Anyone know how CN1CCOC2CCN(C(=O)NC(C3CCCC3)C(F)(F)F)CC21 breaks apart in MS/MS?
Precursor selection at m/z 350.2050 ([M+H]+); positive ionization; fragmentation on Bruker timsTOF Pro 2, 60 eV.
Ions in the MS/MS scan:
80.050; 7 / 81.058; 7 [C5H7N+] / 82.066; 57 [C5H8N+] / 84.082; 45 [C5H10N+] / 88.076; 43 [C4H10NO+] / 94.066; 6 [C6H8N+] / 96.082; 11 [C6H10N+] / 98.061; 6 [C5H8NO+] / 108.081; 6 / 109.045; 8 / 111.061; 13 / 112.076; 21 [C6H10NO+] / 113.084; 7 [C6H11NO+] / 114.092; 13 [C6H12NO+] / 120.082; 8 / 126.092; 100 [C7H12NO+] / 128.108; 57 [C7H14NO+] / 138.092; 30 [C8H12NO+] / 140.108; 8 [C8H14NO+] / 157.135; 14 [C8H17N2O+]
Collision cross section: 182.2
